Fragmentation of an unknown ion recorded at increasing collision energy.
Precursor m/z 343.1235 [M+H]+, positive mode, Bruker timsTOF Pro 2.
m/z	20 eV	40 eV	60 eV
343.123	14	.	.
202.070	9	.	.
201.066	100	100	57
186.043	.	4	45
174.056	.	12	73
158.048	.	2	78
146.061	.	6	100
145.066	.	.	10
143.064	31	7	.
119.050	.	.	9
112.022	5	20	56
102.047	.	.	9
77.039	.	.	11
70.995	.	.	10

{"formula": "C17H18N4O2S", "smiles": "COc1ccc(-c2n[nH]cc2C(=O)N(C)Cc2csc(C)n2)cc1", "name": "3-(4-methoxyphenyl)-N-methyl-N-[(2-methyl-1,3-thiazol-4-yl)methyl]-1H-pyrazole-4-carboxamide"}
